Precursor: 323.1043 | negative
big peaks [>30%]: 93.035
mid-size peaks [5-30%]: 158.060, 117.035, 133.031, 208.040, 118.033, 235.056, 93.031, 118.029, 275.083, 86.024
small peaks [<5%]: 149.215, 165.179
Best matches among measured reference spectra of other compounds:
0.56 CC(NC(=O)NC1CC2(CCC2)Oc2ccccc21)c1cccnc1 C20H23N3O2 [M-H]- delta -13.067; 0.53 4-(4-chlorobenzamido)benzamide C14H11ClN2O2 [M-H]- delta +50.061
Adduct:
[M-H]-
Q: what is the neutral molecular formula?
C18H16N2O4
Translate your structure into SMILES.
O=C(NC1COc2ccccc21)c1cccc(N2CCOC2=O)c1
Instrument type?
Bruker timsTOF Pro 2
Collision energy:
60 eV
Collision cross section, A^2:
186.9
